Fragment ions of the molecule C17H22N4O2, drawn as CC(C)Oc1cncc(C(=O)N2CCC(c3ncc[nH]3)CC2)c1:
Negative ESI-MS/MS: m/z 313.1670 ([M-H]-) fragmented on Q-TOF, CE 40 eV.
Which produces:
93.0225 4
106.0542 13
121.0773 100
137.0361 5
149.0356 7
175.0518 4
269.1042 36
271.1205 16
CCS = 184.1
